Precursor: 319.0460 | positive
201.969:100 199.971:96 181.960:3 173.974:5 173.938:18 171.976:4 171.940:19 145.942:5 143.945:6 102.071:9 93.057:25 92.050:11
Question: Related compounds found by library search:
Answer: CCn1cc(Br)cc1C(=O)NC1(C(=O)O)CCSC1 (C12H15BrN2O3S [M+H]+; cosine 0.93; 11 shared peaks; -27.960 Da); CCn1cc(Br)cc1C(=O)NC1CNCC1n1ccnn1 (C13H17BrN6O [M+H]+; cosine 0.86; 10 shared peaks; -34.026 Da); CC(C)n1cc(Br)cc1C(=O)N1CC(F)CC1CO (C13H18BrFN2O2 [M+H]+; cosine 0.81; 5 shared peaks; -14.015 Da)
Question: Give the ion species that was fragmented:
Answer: [M+H]+
Question: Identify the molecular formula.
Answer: C12H16BrFN2O2
Question: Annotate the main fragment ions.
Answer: 199.971 C7H7BrNO+, 181.960 C7H5BrN+, 102.071 C5H9FN+, 93.057 C6H7N+, 92.050 C6H6N+
Question: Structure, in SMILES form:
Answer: CCn1cc(Br)cc1C(=O)N1CC(F)CC1CO
Question: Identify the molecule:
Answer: [(2S,4S)-1-(4-bromo-1-ethyl-1H-pyrrole-2-carbonyl)-4-fluoropyrrolidin-2-yl]methanol
Question: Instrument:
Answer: Bruker timsTOF Pro 2
Question: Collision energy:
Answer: 40 eV
Question: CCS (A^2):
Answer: 162.3
